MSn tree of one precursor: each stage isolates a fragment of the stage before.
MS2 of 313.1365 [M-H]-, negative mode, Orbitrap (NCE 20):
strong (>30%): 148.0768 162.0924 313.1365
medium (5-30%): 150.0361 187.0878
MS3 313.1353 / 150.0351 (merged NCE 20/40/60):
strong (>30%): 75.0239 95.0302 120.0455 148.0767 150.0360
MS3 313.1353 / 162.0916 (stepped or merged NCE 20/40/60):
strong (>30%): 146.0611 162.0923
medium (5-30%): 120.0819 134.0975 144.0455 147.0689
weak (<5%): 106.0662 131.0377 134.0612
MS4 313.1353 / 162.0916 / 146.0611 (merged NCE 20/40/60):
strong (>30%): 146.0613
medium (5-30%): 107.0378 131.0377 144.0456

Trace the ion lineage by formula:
C18H18FN2O2-, minus C8H6FNO gives C10H12NO-, minus CH4 gives C9H8NO-
{"formula": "C18H19FN2O2", "smiles": "O=C(COc1ccnc2c1CCCC2)NCc1ccccc1F"}
